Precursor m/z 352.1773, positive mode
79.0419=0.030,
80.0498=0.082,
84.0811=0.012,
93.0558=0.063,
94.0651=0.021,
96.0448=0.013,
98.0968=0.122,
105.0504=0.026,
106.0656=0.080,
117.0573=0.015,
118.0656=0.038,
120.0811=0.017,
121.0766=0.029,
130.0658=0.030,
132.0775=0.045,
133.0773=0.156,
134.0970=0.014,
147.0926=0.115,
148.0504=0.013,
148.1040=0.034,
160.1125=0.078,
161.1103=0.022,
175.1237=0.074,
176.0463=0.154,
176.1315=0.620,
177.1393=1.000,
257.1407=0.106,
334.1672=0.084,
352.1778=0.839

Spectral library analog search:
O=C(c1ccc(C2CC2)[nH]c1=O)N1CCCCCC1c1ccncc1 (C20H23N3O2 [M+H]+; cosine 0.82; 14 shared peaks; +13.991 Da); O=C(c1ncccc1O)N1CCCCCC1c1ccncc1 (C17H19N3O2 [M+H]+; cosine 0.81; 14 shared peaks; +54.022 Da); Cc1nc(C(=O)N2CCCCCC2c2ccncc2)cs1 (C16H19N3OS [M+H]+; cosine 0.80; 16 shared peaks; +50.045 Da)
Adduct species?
[M+H]+
Formula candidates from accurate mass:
C13H27Cl2N7 (-1.4 ppm), C19H21N5O2 (+1.4 ppm), C14H22ClN9 (+3.9 ppm), C13H26ClN5O4 (+7.7 ppm), C19H26FNO2S (+9.1 ppm); 40 CHNOPSFCl formulas within 10 ppm
Write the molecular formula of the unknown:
C19H21N5O2
Major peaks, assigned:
334.1672 C19H20N5O+, 257.1407 C14H17N4O+, 177.1393 C11H17N2+, 176.1315 C11H16N2+, 176.0463 C8H6N3O2+, 147.0926 C9H11N2+, 133.0773 C8H9N2+, 98.0968 C6H12N+
Write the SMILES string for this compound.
Cn1ncc2c(O)c(C(=O)N3CCCCCC3c3ccncc3)cnc21
Instrument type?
Bruker timsTOF Pro 2
Collision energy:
20/40/60 eV combined
CCS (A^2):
189.4
